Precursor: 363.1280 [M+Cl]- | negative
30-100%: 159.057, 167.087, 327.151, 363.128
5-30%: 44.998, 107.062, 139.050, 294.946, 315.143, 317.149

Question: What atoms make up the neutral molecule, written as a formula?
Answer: C19H21FN2O2
Question: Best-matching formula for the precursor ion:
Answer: C19H21ClFN2O2-
Question: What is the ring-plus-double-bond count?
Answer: 10
Question: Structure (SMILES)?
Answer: CC(NC(=O)C(c1ccccc1)c1ccccc1)C(=O)NCCF
Question: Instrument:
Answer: Orbitrap ID-X
Question: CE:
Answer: stepped or merged NCE 15/20/60
